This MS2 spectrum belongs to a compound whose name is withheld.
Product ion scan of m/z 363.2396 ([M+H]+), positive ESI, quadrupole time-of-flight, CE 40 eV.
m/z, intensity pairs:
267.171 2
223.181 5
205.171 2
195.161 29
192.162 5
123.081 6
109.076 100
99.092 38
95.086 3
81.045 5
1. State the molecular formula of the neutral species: C19H30N4O3
2. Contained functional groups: carboxylic acid; amide; tertiary amine; piperazine; imidazole
3. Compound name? 1-{4-[(1-ethyl-1H-imidazol-2-yl)methyl]piperazine-1-carbonyl}cycloheptane-1-carboxylic acid
4. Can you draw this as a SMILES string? O=C(O)C1(C(=O)N2CCN(Cc3nccn3CC)CC2)CCCCCC1
